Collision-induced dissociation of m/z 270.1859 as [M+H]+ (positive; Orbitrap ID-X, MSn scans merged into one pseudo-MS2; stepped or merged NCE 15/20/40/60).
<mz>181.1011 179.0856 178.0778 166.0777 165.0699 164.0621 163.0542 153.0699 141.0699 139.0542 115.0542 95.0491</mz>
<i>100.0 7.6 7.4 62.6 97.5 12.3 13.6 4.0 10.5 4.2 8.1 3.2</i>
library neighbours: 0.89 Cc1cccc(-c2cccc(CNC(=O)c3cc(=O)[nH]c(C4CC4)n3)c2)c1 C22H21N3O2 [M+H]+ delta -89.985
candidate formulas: C10H25ClFN5 (+1.4 ppm), C15H24FNO2 (-1.8 ppm), C18H23NO (+2.4 ppm), C8H24FN7S (-4.3 ppm); 5 CHNOPSFCl formulas within 5 ppm
formula: C18H23NO
class: Diphenylmethanes
name: Lopac-O-3752
smiles: Cc1ccccc1C(OCCN(C)C)c1ccccc1
